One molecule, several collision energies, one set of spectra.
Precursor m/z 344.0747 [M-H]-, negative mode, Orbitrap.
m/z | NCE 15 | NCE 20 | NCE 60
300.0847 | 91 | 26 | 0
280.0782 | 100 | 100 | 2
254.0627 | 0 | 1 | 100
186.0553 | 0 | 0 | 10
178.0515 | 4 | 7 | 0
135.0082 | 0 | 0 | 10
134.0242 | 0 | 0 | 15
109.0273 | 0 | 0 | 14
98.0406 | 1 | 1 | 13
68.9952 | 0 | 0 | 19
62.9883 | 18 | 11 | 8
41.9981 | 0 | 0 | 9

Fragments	300.0847 C14H13F3NO3-; 280.0782 C14H12F2NO3-; 134.0242 C7H4NO2-; 109.0273 C4H4F3-; 68.9952 CF3-
Formula	C15H14F3NO5
Smiles	O=C(c1ccc2c(c1)OCCO2)N1CCC(C(=O)O)(C(F)(F)F)C1
